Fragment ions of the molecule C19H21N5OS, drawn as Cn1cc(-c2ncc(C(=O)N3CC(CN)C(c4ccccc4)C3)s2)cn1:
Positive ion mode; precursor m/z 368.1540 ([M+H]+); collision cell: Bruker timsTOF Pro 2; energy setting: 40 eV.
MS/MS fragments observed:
tall	164.028 [C7H6N3S+] / 192.023 [C8H6N3OS+]
short	120.056 / 194.021
